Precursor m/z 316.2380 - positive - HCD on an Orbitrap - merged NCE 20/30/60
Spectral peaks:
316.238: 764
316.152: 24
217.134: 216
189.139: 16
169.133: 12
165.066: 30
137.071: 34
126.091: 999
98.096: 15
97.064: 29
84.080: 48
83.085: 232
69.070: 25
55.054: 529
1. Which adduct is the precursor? [M+H]+
2. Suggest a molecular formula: C19H29N3O
3. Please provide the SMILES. Cc1cccc(N2CCN(C(=O)N3CCC(C)CC3)CC2)c1C
